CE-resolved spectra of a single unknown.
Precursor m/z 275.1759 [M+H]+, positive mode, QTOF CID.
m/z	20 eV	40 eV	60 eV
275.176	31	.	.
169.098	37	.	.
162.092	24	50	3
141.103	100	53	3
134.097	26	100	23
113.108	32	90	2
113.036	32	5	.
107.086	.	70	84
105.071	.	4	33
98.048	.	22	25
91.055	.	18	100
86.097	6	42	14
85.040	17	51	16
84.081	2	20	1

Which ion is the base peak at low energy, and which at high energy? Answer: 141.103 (C7H13N2O+) and 91.055 (C7H7+), respectively.
Which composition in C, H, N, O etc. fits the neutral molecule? C16H22N2O2
Elucidated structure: c1c(C2NC(=O)C(CC(C)C)NC2=O)ccc(C)c1C
